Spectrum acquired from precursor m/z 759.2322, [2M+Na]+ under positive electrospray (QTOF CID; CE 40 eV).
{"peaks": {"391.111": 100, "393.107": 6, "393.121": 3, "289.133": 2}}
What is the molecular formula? C17H21FN2O4S. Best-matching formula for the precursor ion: C34H42F2N4NaO8S2+. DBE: 8.
